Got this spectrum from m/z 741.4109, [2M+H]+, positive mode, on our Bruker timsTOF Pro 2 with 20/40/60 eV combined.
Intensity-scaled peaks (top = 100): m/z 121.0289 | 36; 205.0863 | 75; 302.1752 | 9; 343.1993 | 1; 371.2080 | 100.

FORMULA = C20H26N4O3
SMILES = O=C(c1ccc(OC2CCOCC2)cc1)N1CCCC(Cn2ccnn2)C1
